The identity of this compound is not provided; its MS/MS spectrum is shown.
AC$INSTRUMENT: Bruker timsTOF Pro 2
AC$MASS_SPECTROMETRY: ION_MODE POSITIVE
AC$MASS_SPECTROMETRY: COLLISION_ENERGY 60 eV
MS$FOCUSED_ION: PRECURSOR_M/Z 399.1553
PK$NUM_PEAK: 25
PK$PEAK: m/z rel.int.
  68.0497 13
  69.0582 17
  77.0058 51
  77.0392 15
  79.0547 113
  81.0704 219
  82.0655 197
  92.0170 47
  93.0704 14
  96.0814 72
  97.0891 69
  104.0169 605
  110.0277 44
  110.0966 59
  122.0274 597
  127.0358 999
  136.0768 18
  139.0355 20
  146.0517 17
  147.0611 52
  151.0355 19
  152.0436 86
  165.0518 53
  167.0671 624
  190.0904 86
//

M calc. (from [M+H]+): 399.1553 - 1.0073 = 398.1480 Da
formula_candidates=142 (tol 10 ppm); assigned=C19H24F2N2O3S; error=+1.1 ppm; rdbe=8
Fragment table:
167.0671 C10H9F2+, loss of C9H16N2O3S
127.0358 C7H5F2+, loss of C12H20N2O3S
122.0274 C3H8NO2S+, loss of C16H17F2NO
104.0169 C3H6NOS+, loss of C16H19F2NO2
82.0655 C5H8N+, loss of C14H17F2NO3S
81.0704 C6H9+, loss of C13H16F2N2O3S
79.0547 C6H7+, loss of C13H18F2N2O3S
Pieces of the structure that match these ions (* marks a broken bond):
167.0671 *C1CCCc2c(F)cc(F)cc21
127.0358 *Cc1c(*)cc(F)cc1F
81.0704 *CCC1(*)CCC1
79.0547 *CCC1(*)CCC1
Best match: O=C(NC1CCCc2c(F)cc(F)cc21)N1CCC2(CCC2)S(=O)(=O)CC1 [C19H24F2N2O3S]
